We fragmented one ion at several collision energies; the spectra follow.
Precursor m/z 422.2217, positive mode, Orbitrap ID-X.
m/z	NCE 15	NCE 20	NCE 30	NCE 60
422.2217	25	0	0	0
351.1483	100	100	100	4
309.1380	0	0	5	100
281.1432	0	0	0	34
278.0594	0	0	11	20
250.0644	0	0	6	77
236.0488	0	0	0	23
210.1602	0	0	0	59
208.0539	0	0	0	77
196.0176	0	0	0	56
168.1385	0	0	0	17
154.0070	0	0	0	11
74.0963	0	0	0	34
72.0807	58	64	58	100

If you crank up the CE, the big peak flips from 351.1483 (C16H23N4O3S+) to 309.1380 (C14H21N4O2S+).
Q: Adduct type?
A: [M+H]+
Q: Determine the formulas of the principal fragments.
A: 351.1483 C16H23N4O3S+, 309.1380 C14H21N4O2S+, 281.1432 C13H21N4OS+, 278.0594 C12H12N3O3S+, 250.0644 C11H12N3O2S+, 236.0488 C10H10N3O2S+, 208.0539 C9H10N3OS+, 196.0176 C7H6N3O2S+
Q: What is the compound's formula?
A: C20H31N5O3S
Q: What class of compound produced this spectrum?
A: N-arylamides
Q: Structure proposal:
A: C1CC(C(=O)NCCCC)CCN1c1nc(NC(C)=O)c(C(=O)N2CCCC2)s1
Q: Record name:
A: N-BUTYL-1-[4-ACETAMIDO-5-(PYRROLIDINE-1-CARBONYL)-1,3-THIAZOL-2-YL]PIPERIDINE-4-CARBOXAMIDE
